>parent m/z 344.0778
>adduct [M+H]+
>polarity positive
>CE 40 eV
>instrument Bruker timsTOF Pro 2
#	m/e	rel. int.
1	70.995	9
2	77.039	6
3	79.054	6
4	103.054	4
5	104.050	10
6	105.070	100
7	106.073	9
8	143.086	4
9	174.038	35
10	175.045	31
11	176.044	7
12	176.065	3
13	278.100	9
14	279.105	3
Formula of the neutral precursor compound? C18H17NO2S2
Structure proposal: Cc1cccc(CS(=O)(=O)Cc2csc(-c3ccccc3)n2)c1
